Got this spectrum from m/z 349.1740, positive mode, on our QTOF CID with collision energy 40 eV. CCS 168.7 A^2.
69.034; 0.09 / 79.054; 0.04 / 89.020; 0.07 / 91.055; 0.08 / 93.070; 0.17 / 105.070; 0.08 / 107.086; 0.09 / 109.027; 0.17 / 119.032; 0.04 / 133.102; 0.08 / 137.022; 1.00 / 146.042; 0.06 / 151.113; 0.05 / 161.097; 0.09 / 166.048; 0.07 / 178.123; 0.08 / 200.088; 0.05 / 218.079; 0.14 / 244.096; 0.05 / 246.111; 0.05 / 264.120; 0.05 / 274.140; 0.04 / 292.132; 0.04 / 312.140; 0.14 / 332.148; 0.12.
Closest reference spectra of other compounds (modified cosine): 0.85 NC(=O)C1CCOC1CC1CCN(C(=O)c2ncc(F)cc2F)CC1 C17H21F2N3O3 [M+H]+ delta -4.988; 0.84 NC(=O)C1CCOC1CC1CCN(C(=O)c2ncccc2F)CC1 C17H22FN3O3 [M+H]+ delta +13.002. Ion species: [M+H]+. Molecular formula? C16H23F3N2O3. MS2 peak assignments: 137.022 C5H4F3O+, 109.027 C4H4F3+, 93.070 C7H9+. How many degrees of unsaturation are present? 5. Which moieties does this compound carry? amide, piperidine, trifluoromethyl. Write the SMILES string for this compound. NC(=O)C1CCOC1CC1CCN(C(=O)C2(C(F)(F)F)CC2)CC1.
